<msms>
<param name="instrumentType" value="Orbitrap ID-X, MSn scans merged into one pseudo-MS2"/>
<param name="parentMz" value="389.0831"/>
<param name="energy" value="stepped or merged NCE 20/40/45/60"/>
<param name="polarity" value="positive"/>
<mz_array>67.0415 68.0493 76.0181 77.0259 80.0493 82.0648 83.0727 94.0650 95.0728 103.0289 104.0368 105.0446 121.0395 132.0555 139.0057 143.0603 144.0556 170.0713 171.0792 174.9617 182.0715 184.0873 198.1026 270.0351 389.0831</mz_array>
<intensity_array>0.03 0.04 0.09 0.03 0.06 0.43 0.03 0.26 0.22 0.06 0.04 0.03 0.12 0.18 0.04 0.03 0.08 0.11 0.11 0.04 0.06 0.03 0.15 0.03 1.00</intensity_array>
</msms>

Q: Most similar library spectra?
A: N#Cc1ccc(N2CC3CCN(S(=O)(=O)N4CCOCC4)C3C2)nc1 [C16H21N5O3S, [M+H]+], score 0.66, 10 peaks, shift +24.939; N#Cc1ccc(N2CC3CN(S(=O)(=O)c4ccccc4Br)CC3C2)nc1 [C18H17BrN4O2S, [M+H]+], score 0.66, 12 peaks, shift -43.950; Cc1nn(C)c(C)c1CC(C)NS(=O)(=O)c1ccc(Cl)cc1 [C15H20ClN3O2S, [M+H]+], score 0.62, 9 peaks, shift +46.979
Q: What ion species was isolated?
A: [M+H]+
Q: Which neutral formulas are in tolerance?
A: C18H17ClN4O2S (-0.6 ppm), C10H21ClN6O4S2 (+1.0 ppm), C11H20ClF3O9 (+2.7 ppm); 97 CHNOPSFCl formulas within 5 ppm
Q: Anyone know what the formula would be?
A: C18H17ClN4O2S
Q: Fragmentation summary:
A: 198.1026 C12H12N3+, 132.0555 C7H6N3+, 95.0728 C6H9N+, 94.0650 C6H8N+, 82.0648 C5H8N+
Q: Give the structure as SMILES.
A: N#Cc1ccc(N2CC3CCN(S(=O)(=O)c4ccccc4Cl)C3C2)nc1
Q: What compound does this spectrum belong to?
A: 6-[1-(2-chlorobenzenesulfonyl)-octahydropyrrolo[2,3-c]pyrrol-5-yl]pyridine-3-carbonitrile
